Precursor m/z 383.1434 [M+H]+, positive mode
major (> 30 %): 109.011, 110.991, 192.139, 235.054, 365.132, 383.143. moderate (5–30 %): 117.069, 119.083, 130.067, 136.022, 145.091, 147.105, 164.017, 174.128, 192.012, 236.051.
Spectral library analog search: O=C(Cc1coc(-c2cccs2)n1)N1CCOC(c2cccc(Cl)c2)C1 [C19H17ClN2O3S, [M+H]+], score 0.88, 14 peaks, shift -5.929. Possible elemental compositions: C21H22N2O3S (+2.6 ppm), C17H28ClFO4S (-5.1 ppm), C17H18N8OS (+9.7 ppm); 123 CHNOPSFCl formulas within 10 ppm. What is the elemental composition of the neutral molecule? C21H22N2O3S. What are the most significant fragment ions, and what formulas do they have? 365.132 C21H21N2O2S+; 192.139 C12H18NO+; 174.128 C12H16N+; 164.017 C8H6NOS+; 136.022 C7H6NS+. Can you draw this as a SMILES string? CCc1ccc(C2CN(C(=O)Cc3coc(-c4cccs4)n3)CCO2)cc1. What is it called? 1-[2-(4-ethylphenyl)morpholin-4-yl]-2-[2-(thiophen-2-yl)-1,3-oxazol-4-yl]ethan-1-one. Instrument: Bruker timsTOF Pro 2. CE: stepped 20/40/60 eV. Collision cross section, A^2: 199.5.
